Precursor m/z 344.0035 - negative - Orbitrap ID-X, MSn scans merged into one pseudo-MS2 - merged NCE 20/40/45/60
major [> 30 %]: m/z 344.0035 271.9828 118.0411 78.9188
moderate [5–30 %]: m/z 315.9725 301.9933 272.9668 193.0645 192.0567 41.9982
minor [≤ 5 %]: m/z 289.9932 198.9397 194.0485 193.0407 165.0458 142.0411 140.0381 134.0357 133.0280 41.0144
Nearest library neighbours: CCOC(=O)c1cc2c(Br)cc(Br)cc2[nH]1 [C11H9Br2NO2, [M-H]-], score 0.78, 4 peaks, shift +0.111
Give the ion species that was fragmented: [M-H]-
Neutral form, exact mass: 345.0113
Assigned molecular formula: C15H12BrN3O2
Report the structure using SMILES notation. O=C1CCN(C(=O)c2ccc(Br)cc2)c2cnccc2N1
